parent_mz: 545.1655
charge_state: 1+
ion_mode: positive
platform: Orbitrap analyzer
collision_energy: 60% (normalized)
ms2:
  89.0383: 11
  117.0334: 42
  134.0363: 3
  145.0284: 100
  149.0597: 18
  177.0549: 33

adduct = [M+H]+
formula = C27H28O12
groups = carboxylic acid; ester; phenol; alcohol; methoxy; benzene ring
name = 4,5-Diferuloylquinic acid
smiles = COc1cc(C=CC(=O)OC2CC(O)(C(=O)O)CC(O)C2OC(=O)C=Cc2ccc(O)c(OC)c2)ccc1O
